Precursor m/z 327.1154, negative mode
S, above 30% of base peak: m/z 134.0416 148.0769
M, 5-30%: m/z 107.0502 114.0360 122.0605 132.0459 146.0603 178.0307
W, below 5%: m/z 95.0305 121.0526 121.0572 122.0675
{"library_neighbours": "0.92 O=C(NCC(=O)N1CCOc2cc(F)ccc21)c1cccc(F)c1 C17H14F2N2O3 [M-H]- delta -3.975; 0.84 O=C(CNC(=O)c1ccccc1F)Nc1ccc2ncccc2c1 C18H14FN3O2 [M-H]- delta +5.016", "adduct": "[M-H]-", "formula": "C18H17FN2O3", "precursor_ion": "C18H16FN2O3-", "smiles": "Cc1ccc2c(c1)OCCN2C(=O)CNC(=O)c1cccc(F)c1", "instrument": "Bruker timsTOF Pro 2", "collision_energy": "40 eV", "ccs": "178.5"}
